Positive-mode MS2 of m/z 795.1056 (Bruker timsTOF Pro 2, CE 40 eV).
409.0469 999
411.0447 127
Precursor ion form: [2M+Na]+. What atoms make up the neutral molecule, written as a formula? C16H16F2N2O3S2. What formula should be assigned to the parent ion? C32H32F4N4NaO6S4+.
